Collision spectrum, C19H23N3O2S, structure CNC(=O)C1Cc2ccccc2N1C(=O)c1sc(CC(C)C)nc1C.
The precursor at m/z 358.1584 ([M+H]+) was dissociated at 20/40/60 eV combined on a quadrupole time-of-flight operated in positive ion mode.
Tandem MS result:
70.9954 (13) | 112.0222 (5) (C5H6NS+) | 118.0659 (11) (C8H8N+) | 154.0694 (46) (C8H12NS+) | 182.0645 (100) (C9H12NOS+) | 184.0611 (5) | 299.1209 (5) (C17H19N2OS+) | 358.1589 (33) (C19H24N3O2S+)
